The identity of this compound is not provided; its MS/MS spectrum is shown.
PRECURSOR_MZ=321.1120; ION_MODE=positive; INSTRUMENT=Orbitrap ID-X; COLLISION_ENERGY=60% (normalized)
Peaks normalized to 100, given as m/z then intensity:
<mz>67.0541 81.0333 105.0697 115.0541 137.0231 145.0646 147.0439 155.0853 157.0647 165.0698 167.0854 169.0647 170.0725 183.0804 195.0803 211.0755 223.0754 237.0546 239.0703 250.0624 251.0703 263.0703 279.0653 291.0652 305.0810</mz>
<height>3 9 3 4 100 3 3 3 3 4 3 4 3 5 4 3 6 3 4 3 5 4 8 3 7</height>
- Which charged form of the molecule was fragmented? [M+H]+
- Exact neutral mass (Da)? 320.1049
- Looking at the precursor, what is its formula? C20H17O4+
- Identify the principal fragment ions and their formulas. 305.0810 C19H13O4+; 279.0653 C17H11O4+; 263.0703 C17H11O3+; 251.0703 C16H11O3+; 239.0703 C15H11O3+; 195.0803 C14H11O+; 115.0541 C9H7+; 81.0333 C5H5O+
- Give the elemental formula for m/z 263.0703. C17H11O3+
- Single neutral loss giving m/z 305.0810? CH4
- Neutral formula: C20H16O4
- Sum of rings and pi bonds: 13
- Class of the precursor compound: Pyranoisoflavonoids
- Natural-product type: Shikimates and Phenylpropanoids / Isoflavonoids / Isoflavones
- Which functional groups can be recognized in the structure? phenol, benzene ring
- Which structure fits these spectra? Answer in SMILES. CC1(C)C=Cc2cc(-c3coc4cc(O)ccc4c3=O)ccc2O1
- Give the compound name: Corylin
